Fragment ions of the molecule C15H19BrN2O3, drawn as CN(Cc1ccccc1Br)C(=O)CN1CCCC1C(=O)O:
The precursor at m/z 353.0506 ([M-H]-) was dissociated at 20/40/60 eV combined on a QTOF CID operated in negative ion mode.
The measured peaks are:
78.9189 (0.25) Br-; 110.0628 (0.03) C6H8NO-; 126.0567 (1.00) C6H8NO2-; 154.0508 (0.36) C7H8NO3-; 353.0497 (0.70) C15H18BrN2O3-
Ion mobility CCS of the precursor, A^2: 175.0
